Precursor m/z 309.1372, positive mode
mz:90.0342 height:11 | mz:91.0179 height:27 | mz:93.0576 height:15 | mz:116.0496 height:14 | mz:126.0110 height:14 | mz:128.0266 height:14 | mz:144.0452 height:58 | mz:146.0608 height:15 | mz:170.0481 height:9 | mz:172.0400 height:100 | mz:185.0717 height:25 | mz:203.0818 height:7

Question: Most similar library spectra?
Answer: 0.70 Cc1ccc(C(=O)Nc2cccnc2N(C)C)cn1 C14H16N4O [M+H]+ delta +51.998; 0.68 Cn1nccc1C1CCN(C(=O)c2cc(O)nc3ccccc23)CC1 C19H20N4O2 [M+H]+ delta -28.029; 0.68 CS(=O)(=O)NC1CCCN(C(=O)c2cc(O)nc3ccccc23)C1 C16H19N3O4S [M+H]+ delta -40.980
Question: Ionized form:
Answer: [M+H]+
Question: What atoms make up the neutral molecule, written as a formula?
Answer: C16H21ClN2O2
Question: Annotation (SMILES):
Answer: CC(C)N(C)C(=O)c1ccc(Cl)c(NC(=O)C2CCC2)c1
Question: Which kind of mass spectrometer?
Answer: Bruker timsTOF Pro 2
Question: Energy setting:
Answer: 60 eV
Question: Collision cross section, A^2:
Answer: 176.9
